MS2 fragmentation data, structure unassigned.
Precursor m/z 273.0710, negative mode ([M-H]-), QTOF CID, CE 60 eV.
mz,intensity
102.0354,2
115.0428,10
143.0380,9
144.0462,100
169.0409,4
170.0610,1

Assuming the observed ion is [M-H]-, M is 273.0710 + 1.0073 = 274.0783 Da.
formula_candidates=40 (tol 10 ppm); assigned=C14H14N2O2S; error=+2.5 ppm; rdbe=9
Peak-by-peak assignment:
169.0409 C10H5N2O-, loss of C4H8OS
144.0462 C9H6NO-, loss of C5H7NOS
143.0380 C9H5NO-, loss of C5H8NOS
115.0428 C8H5N-, loss of C6H8NO2S
Bond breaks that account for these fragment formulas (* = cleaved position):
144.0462 *c1c[nH]c2ccccc2c1=O
143.0380 *c1c[nH]c2ccccc2c1=O
Hence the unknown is O=C(c1c[nH]c2ccccc2c1=O)N1CCSCC1, corresponding to C14H14N2O2S.
